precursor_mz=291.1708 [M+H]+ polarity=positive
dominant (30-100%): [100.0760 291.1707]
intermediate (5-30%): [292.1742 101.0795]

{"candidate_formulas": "C16H22N2O3 (+1.7 ppm), C11H22F4N2O2 (+6.1 ppm), C16H25ClF2 (+7.7 ppm), C16H22F4 (-7.7 ppm), C13H26N2O3S (-10.0 ppm); 14 CHNOPSFCl formulas within 10 ppm", "formula": "C16H22N2O3", "groups": "amide; methoxy; tertiary amine; benzene ring; morpholine", "smiles": "N1(CC(=O)NC2(c3cccc(OC)c3)CC2)CCOCC1", "name": "N-[1-(3-methoxyphenyl)cyclopropyl]-2-(morpholin-4-yl)acetamide", "instrument": "Bruker timsTOF Pro 2", "collision_energy": "20 eV", "ccs": "169.9"}
